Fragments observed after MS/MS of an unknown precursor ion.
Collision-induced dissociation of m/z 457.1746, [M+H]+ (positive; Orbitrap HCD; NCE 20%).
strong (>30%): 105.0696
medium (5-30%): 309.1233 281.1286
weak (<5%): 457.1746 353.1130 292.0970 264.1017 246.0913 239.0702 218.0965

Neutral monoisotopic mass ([M+H]+): 457.1746 - 1.0073 = 456.1673 Da
Searched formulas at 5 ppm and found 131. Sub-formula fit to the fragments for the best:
C21H25N6O4P -0.4 ppm, 97%
C22H25ClN6O3 -0.8 ppm, 100%
C13H27ClFN10O3P -1.0 ppm, 100%
C14H27Cl2FN10O2 -1.4 ppm, 100%
C27H24N2O5 -2.6 ppm, 100%
Equal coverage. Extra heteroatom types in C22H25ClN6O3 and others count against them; C27H24N2O5 stands (-2.6 ppm, RDBE 17).
Identify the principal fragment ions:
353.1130 C19H17N2O5+, loss of C8H8
309.1233 C18H17N2O3+, loss of C9H8O2
292.0970 C18H14NO3+, loss of C9H11NO2
281.1286 C17H17N2O2+, loss of C10H8O3
105.0696 C8H9+, loss of C19H16N2O5
Output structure c1ccccc1C(C)OC(=O)Nc1c(C)noc1-c1ccc(-c2ccc(CC(=O)O)cc2)cc1, formula C27H24N2O5.
Stereochemistry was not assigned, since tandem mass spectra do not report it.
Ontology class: Biphenyls and derivatives
